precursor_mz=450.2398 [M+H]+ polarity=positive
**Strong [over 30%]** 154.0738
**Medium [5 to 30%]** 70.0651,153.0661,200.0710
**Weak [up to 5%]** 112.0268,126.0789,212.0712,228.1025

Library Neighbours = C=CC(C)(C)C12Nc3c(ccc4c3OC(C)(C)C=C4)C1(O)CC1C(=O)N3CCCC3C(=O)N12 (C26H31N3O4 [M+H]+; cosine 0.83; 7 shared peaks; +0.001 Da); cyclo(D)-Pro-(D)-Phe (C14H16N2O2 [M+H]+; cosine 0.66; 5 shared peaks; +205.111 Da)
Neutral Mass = 449.2315
Candidate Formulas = C19H28F5N7 (-0.2 ppm), C26H37ClFNS (+1.3 ppm), C16H38ClFN5O4P (-1.9 ppm), C26H31N3O4 (+2.4 ppm); 56 CHNOPSFCl formulas within 5 ppm
Formula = C26H31N3O4
Fragments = 228.1025 C14H14NO2+; 212.0712 C13H10NO2+; 200.0710 C12H10NO2+; 154.0738 C7H10N2O2+; 153.0661 C7H9N2O2+; 70.0651 C4H8N+
Diagnostic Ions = 70.0651 = pyrrolinium (proline/pyrrolidine immonium)
Class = 1-benzopyrans
Smiles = C=CC(C)(C)C1(CC2NC(=O)C3CCCN3C2=O)C(=O)Nc2cc3c(cc21)C=CC(C)(C)O3
Name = Asperversiamide H
Instrument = Orbitrap ID-X
Collision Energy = NCE 60%
